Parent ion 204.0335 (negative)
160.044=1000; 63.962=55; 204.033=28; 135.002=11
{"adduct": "[M-H]-", "candidate_formulas": "C10H8ClN3 (+0.5 ppm), C7H11NO4S (-0.5 ppm), C8H4FN5O (+3.8 ppm), C6H9FN3O2P (-4.2 ppm); 5 CHNOPSFCl formulas within 5 ppm", "formula": "C7H11NO4S", "fragments": "160.044 C6H10NO2S-; 63.962 O2S-", "instrument": "Orbitrap ID-X", "collision_energy": "NCE 20%"}
